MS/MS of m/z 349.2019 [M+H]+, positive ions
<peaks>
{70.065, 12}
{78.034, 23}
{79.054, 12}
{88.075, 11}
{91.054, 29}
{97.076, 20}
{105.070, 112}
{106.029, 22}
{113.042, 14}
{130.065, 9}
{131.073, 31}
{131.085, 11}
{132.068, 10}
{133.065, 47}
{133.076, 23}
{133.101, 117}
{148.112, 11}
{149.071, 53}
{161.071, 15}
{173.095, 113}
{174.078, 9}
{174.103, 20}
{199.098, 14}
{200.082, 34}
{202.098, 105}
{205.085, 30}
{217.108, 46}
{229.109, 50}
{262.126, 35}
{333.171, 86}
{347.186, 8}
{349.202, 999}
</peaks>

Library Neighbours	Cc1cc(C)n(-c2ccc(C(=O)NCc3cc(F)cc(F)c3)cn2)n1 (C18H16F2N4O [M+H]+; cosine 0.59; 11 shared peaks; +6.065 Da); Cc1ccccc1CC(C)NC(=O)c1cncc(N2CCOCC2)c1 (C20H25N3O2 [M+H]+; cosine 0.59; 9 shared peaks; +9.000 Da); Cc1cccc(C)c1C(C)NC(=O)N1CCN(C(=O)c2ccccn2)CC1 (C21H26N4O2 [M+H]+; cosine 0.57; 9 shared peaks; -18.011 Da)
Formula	C21H24N4O
Fragments	173.095 C10H11N3+, 133.101 C10H13+, 105.070 C8H9+
Diagnostic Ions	91.054 = benzyl/tropylium
Name	6-(3,5-DIMETHYL-1H-PYRAZOL-1-YL)-N-{[4-(PROPAN-2-YL)PHENYL]METHYL}PYRIDINE-3-CARBOXAMIDE
Smiles	Cc1cc(C)n(-c2ccc(C(=O)NCc3ccc(C(C)C)cc3)cn2)n1
Instrument	Orbitrap ID-X
Collision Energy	merged NCE 20/60
